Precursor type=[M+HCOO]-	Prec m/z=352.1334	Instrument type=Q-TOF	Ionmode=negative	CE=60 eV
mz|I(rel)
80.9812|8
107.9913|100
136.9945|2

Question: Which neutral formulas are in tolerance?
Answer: C15H21N3O2S (-0.8 ppm), C15H18F5N (-2.4 ppm), C20H18FNO (-6.7 ppm), C12H20ClF2N5 (-7.6 ppm); 32 CHNOPSFCl formulas within 10 ppm
Question: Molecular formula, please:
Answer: C15H21N3O2S
Question: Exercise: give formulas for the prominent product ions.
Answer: 107.9913 C5H2NS-, 80.9812 C4HS-
Question: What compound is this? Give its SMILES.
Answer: COC1(C)CCCN(C(=O)NCc2ccc(C#N)s2)CC1
